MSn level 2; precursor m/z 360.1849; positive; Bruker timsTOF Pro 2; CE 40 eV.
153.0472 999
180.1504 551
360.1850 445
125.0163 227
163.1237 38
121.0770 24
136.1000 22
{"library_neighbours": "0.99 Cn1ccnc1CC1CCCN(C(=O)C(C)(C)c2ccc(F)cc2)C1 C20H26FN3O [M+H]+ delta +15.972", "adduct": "[M+H]+", "formula": "C20H26ClN3O", "precursor_ion": "C20H27ClN3O+", "fragments": "180.1504 C10H18N3+, 153.0472 C9H10Cl+, 125.0163 C7H6Cl+", "smiles": "Cn1ccnc1CC1CCCN(C(=O)C(C)(C)c2ccc(Cl)cc2)C1"}
